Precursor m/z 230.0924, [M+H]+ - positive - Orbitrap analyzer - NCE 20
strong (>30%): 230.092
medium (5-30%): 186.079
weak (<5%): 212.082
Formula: C12H11N3O2
Precursor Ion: C12H12N3O2+
Fragments: 212.082 C12H10N3O+; 186.079 C11H10N2O+
Rdbe: 9
Smiles: COc1cc(C=NO)nc(-c2ccccn2)c1
Name: (E)-4-Methoxy(2,2'-bipyridine)-6-carboxaldehyde oxime
